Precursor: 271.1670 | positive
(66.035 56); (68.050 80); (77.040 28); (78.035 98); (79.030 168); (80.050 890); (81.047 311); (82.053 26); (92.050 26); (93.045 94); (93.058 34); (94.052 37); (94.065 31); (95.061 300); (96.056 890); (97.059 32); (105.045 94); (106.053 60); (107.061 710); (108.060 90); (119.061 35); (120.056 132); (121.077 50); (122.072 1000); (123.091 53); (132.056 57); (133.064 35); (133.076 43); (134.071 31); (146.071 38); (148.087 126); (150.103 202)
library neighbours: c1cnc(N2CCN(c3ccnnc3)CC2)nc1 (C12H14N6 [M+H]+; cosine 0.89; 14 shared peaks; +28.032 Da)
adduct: [M+H]+
neutral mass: 270.1593
candidate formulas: C14H18N6 (+1.6 ppm), C11H19FN6O (-2.6 ppm), C13H23ClN4 (-5.2 ppm); 13 CHNOPSFCl formulas within 10 ppm
formula: C14H18N6
precursor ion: C14H19N6+
fragments: 150.103 C8H12N3+; 122.072 C6H8N3+; 107.061 C6H7N2+; 96.056 C4H6N3+; 95.061 C5H7N2+
smiles: Cc1cnc(C)c(N2CCN(c3cccnn3)CC2)n1
instrument: Bruker timsTOF Pro 2
collision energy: 60 eV
ccs: 165.7
